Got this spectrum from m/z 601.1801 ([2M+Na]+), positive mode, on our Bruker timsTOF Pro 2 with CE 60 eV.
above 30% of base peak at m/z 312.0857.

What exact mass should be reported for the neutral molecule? 289.0950
Write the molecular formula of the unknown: C15H15NO5
